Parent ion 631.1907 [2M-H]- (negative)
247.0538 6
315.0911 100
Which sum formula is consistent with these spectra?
C15H16N4O2S
MS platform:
Bruker timsTOF Pro 2
Which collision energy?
40 eV
Collision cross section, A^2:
264.4
